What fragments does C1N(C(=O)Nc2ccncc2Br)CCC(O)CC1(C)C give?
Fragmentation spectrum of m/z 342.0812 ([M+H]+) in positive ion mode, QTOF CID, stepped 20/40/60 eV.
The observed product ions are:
MINOR (below 5%): 84.081 [C5H10N+] 88.040 120.032 [C6H4N2O+] 124.113 [C8H14N+] 152.108 [C9H14NO+] | MODERATE (5-30%): 109.102 [C8H13+] 126.128 [C8H16N+] 144.139 [C8H18NO+] 170.118 [C9H16NO2+] 172.971 [C5H6BrN2+] 173.955 | MAJOR (above 30% of base peak): 198.951 [C6H4BrN2O+] 342.082 [C14H21BrN3O2+]
